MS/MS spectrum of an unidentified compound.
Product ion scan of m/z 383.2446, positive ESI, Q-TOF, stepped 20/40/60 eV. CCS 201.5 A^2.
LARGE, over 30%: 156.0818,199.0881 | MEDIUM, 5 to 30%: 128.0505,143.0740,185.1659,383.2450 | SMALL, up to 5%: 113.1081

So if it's [M+H]+, the molecule itself is 383.2446 - 1.0073 = 382.2373 Da.
Mass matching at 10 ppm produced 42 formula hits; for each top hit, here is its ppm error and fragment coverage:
C13H32FN8O2P +0.9 ppm, 78%
C22H30N4O2 +1.2 ppm, 100%
C17H31ClN8 +3.4 ppm, 60%
C22H30N4O2 accounts for the largest share of fragment intensity and is selected (+1.2 ppm, RDBE 10).
Main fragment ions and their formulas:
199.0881 C12H11N2O+, loss of C10H20N2O
185.1659 C10H21N2O+, loss of C12H10N2O
156.0818 C11H10N+, loss of C11H21N3O2
143.0740 C10H9N+, loss of C12H22N3O2
128.0505 C9H6N+, loss of C13H25N3O2
The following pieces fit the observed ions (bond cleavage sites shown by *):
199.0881 *C(=O)NCCc1ccc2ccccc2n1
185.1659 *N1CCN(C2CCOCC2)CC1C
156.0818 *CCc1ccc2ccccc2n1
143.0740 *Cc1ccc2ccccc2n1
Correct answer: CC1CN(C2CCOCC2)CCN1C(=O)NCCc1ccc2ccccc2n1 with formula C22H30N4O2
Without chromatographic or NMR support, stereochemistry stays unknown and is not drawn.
